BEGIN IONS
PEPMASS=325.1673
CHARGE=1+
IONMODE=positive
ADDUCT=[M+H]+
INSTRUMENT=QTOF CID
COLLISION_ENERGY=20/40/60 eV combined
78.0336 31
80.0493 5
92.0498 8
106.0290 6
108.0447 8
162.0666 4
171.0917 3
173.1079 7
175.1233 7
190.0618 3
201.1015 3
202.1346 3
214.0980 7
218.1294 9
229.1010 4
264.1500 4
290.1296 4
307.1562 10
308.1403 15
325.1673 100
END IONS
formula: C18H20N4O2
fragments: 308.1403 C18H18N3O2+; 307.1562 C18H19N4O+; 218.1294 C12H16N3O+; 175.1233 C11H15N2+; 173.1079 C11H13N2+; 108.0447 C6H6NO+; 92.0498 C6H6N+; 78.0336 C5H4N+
neutral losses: H3N (ammonia) to 308.1403; H2O (water) to 307.1562
smiles: NC(=O)c1ccc(N2CCCCC2)c(NC(=O)c2ccccn2)c1
